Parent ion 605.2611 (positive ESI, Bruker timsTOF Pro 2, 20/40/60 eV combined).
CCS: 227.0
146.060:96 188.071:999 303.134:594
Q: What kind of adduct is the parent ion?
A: [2M+H]+
Q: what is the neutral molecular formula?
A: C16H18N2O4
Q: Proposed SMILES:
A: OC(=O)CN(C(=O)c1ccc2c(c1)CCN2C(C)=O)C1CC1
